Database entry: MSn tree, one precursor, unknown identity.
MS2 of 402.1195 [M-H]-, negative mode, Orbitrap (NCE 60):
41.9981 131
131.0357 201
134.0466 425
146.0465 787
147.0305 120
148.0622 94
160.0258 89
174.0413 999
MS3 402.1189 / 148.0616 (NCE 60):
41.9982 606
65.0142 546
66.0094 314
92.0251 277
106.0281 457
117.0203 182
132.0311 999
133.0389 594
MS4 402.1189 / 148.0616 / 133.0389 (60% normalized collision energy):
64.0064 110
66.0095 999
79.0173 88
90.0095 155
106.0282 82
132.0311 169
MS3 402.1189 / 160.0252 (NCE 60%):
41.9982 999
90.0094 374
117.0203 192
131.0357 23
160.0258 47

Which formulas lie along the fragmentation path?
C21H16N5O4-, minus C15H14O3 gives C6H2N5O-
What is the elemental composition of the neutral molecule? C21H17N5O4. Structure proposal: c1cccc(C(OC(=O)Nc2ncnc3c2ncn3CC(=O)O)c2ccccc2)c1.
